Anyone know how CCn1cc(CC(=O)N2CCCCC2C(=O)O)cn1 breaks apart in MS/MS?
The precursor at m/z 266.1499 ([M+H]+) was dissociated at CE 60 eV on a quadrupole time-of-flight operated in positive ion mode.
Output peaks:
81.0452 100
82.0656 4
84.0812 29
95.0604 2
109.0763 40
127.0508 3
